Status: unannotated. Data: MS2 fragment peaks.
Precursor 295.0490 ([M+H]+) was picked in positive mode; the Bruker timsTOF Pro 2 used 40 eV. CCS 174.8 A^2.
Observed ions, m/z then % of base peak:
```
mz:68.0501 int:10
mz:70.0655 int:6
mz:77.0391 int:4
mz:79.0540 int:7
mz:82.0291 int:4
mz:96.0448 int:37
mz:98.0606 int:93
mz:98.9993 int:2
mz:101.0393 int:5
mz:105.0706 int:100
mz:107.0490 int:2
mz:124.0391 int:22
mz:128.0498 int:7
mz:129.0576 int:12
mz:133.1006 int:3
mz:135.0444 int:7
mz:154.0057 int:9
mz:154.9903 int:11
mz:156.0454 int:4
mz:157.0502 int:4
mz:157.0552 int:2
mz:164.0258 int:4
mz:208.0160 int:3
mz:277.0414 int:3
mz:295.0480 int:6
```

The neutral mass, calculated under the [M+H]+ assumption, is 295.0490 - 1.0073 = 294.0417 Da.
Mass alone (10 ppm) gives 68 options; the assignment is C13H11ClN2O4, error +3.4 ppm, RDBE 9.
The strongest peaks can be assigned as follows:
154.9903 C7H4ClO2+, loss of C6H8N2O2
124.0391 C6H6NO2+, loss of C7H6ClNO2
98.0606 C5H8NO+, loss of C8H4ClNO3
96.0448 C5H6NO+, loss of C8H6ClNO3
68.0501 C4H6N+, loss of C9H6ClNO4
Which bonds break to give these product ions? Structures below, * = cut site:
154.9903 *c1ccc(C(=O)O)c(Cl)c1
124.0391 *C(=O)c1oc(C)nc1C
98.0606 *c1oc(C)nc1C
96.0448 *c1oc(C)nc1C
Here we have 2-chloro-4-(2,4-dimethyl-1,3-oxazole-5-amido)benzoic acid, C13H11ClN2O4, whose SMILES is Cc1nc(C)c(C(=O)Nc2ccc(C(=O)O)c(Cl)c2)o1.
